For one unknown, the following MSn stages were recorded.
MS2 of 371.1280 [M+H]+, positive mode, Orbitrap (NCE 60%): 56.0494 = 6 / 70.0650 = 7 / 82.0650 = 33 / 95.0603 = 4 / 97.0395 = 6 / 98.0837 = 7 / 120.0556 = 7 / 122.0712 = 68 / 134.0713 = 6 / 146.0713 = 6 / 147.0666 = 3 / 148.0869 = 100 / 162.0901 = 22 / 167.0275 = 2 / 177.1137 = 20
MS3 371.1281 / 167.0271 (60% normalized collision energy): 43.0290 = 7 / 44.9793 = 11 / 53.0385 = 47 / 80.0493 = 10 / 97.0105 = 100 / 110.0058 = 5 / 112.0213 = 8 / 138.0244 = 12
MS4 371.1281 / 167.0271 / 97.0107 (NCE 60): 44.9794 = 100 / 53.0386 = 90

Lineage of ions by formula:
C17H19N6O2S+, minus C10H12N4O gives C7H7N2OS+
Which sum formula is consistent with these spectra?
C17H18N6O2S
Proposed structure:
O=C(CN1CCN(c2cnccn2)CC1)Nc1nc(-c2ccco2)cs1
